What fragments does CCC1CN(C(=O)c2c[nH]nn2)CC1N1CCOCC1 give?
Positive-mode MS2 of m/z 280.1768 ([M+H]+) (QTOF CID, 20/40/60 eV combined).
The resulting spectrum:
68.050 9 C4H6N+
82.030 8 C4H4NO+
88.076 6 C4H10NO+
94.065 5 C6H8N+
96.020 58 C3H2N3O+
96.082 23 C6H10N+
98.097 59 C6H12N+
100.076 16 C5H10NO+
111.055 9
112.076 7 C6H10NO+
127.088 25 C6H11N2O+
137.109 5 C8H13N2+
142.124 5 C8H16NO+
154.124 9 C9H16NO+
155.083 5 C7H11N2O2+
168.139 6 C10H18NO+
183.151 70 C10H19N2O+
193.110 50 C9H13N4O+
224.115 7 C9H14N5O2+
280.178 100 C13H22N5O2+
